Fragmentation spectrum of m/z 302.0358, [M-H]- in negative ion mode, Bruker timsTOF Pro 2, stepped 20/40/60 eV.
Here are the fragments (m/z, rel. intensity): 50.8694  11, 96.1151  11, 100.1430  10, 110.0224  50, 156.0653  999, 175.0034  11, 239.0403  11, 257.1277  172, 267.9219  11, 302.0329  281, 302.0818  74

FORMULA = C13H15Cl2NO3
PRECURSOR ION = C13H14Cl2NO3-
FRAGMENTS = 156.0653 C7H10NO3-; 110.0224 C5H4NO2-
RDBE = 6
SMILES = c1c(Cl)ccc(Cl)c1C(=O)NCC1(O)CCOC1C
